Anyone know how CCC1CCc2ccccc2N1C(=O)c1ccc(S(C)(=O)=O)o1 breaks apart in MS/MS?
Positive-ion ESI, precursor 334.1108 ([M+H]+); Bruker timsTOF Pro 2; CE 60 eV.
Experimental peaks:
over 30%: 170.0601, 132.0447, 77.0386.
